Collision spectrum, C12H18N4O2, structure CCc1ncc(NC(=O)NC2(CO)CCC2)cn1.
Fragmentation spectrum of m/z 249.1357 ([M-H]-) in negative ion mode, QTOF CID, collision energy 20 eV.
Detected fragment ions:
peaks:
  - [98.026, 10]
  - [122.072, 100]
  - [126.057, 44]
